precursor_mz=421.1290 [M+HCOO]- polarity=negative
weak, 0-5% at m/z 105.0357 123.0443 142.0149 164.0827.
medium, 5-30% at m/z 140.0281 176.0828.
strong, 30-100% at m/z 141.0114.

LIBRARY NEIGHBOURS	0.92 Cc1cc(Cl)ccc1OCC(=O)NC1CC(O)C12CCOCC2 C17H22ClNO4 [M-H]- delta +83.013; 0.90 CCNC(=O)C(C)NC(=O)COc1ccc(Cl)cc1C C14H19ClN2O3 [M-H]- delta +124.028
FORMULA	C18H21ClN4O3
GROUPS	amide; benzene ring; pyrazole; aryl chloride
SMILES	Cc1cc(Cl)ccc1OCC(=O)NCC1CCn2ncc(C(N)=O)c2C1
NAME	5-{[2-(4-chloro-2-methylphenoxy)acetamido]methyl}-4H,5H,6H,7H-pyrazolo[1,5-a]pyridine-3-carboxamide
INSTRUMENT	Bruker timsTOF Pro 2
COLLISION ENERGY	60 eV
CCS	195.6
